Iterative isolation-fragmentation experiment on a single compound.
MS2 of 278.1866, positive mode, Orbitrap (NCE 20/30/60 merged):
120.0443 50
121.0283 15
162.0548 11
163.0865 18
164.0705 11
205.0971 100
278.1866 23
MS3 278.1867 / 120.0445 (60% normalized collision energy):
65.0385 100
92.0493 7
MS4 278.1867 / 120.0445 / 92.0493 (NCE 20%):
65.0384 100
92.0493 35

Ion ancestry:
C15H24N3O2+, minus C8H18N2O gives C7H6NO+, minus CO gives C6H6N+
Adduct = [M+H]+
Formula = C15H23N3O2
Class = Benzene and substituted derivatives / Benzoic acids and derivatives
Smiles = CCN(CC)CCNC(=O)c1ccc(NC(C)=O)cc1
Name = N-Acetylprocainamide
